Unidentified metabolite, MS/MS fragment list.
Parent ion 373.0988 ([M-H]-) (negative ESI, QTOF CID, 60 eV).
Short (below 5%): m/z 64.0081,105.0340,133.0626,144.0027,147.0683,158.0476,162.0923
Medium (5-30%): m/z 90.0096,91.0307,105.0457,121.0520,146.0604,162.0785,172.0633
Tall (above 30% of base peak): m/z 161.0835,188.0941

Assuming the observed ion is [M-H]-, M is 373.0988 + 1.0073 = 374.1061 Da.
Mass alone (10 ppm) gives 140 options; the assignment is C17H16ClFN6O, error +0.7 ppm, RDBE 12.
Working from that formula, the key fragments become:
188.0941 C9H10N5-, loss of C8H5ClFNO
172.0633 C8H6N5-, loss of C9H9ClFNO
162.0785 C7H8N5-, loss of C10H7ClFNO
161.0835 C8H9N4-, loss of C9H6ClFN2O
158.0476 C7H4N5-, loss of C10H11ClFNO
146.0604 C9H8NO-, loss of C8H7ClFN5
These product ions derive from Cc1nc(NC2CCN(c3ccc(F)c(Cl)c3)C2=O)c2cnn(C)c2n1, molecular formula C17H16ClFN6O.
